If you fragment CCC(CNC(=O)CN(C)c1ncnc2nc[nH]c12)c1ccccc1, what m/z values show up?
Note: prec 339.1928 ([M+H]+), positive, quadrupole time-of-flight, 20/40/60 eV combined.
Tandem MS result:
Ion m/z,intensity,annotation
119.0360,5,C5H3N4+
121.0514,8,C5H5N4+
135.0672,17,
148.0625,13,C6H6N5+
162.0781,100,C7H8N5+
190.0730,57,C8H8N5O+
258.1103,19,
339.1932,43,C18H23N6O+
Collision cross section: 180.2
